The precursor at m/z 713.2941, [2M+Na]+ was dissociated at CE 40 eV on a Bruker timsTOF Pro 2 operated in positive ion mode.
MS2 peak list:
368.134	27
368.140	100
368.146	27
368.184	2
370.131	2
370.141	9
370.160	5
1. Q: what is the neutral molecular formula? C18H23N3O2S
